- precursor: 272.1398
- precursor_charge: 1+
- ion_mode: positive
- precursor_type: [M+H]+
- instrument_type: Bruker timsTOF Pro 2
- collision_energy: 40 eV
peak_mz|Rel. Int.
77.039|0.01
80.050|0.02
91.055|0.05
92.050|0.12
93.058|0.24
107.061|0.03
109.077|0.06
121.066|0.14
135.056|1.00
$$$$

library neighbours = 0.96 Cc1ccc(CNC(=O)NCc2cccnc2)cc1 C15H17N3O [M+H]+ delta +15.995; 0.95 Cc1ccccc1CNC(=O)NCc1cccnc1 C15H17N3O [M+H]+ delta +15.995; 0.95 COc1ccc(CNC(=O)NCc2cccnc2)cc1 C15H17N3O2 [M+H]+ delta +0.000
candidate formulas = C8H17N9S (-0.9 ppm), C15H17N3O2 (+1.6 ppm), C14H22ClNO2 (-5.1 ppm), C9H19F2N3O4 (-6.8 ppm); 19 CHNOPSFCl formulas within 10 ppm
formula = C15H17N3O2
rdbe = 9
groups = methoxy; urea; benzene ring; pyridine
smiles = COc1cccc(CNC(=O)NCc2cccnc2)c1
